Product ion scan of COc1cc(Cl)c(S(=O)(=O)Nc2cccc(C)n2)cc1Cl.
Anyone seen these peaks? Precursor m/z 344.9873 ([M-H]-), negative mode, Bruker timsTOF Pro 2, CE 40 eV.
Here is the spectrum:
	91.0309 : 8 C5H3N2-
	107.0617 : 34 C6H7N2-
	166.0528 : 8
	166.0570 : 6
	174.9596 : 26
	175.9428 : 3
	179.0140 : 21
	188.9955 : 5
	194.0478 : 2
	203.0125 : 2
	229.0149 : 6
	230.0248 : 100
	250.9760 : 4
	264.9939 : 3
	266.0021 : 35
CCS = 171.3
